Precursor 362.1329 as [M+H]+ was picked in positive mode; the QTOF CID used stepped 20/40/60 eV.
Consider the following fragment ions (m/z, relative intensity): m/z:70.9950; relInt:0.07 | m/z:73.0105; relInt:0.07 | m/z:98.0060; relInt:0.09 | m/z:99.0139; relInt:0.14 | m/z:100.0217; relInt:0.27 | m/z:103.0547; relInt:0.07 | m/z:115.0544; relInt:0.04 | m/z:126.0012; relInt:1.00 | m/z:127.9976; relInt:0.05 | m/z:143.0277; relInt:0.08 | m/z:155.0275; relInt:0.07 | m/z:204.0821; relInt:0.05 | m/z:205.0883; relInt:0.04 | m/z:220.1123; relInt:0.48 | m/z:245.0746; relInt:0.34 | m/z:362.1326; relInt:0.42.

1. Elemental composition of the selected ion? C21H20N3OS+
2. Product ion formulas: 245.0746 C13H13N2OS+; 220.1123 C16H14N+; 126.0012 C5H4NOS+; 100.0217 C4H6NS+; 99.0139 C4H5NS+
3. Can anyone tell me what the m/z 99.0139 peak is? C4H5NS+
4. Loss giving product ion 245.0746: C8H7N
5. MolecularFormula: C21H19N3OS
6. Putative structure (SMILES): Cc1ncsc1C(=O)NCC(c1ccccc1)c1c[nH]c2ccccc12
7. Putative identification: N-[2-(1H-indol-3-yl)-2-phenylethyl]-4-methyl-1,3-thiazole-5-carboxamide
